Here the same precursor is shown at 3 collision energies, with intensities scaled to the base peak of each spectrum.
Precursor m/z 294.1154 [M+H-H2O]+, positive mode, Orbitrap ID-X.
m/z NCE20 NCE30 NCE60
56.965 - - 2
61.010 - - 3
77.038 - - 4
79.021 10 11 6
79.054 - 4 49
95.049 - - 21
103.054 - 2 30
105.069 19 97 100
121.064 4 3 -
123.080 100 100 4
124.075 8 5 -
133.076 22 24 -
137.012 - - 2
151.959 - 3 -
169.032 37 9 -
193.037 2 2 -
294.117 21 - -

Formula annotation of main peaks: 169.032 C8H9O2S+, 105.069 C8H9+, 103.054 C8H7+, 95.049 C6H7O+, 79.054 C6H7+. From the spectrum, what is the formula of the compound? C15H21NO4S. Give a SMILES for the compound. Cc1ccc(C)c(S(=O)(=O)N2CCCC2CCC(=O)O)c1.
